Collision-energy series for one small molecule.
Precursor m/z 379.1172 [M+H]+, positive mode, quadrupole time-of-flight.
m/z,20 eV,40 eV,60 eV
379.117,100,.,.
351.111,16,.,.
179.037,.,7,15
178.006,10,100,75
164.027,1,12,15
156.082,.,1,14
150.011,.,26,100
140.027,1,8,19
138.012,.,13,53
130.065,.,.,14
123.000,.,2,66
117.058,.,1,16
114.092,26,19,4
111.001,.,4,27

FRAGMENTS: 117.058 C8H7N+, 114.092 C6H12NO+, 111.001 C6H4Cl+
FORMULA: C17H19ClN4O4
SMILES: O=C(O)CCN(CC1CCCO1)C(=O)c1cn(-c2ccccc2Cl)nn1
NAME: 3-{1-[1-(2-chlorophenyl)-1H-1,2,3-triazol-4-yl]-N-[(oxolan-2-yl)methyl]formamido}propanoic acid
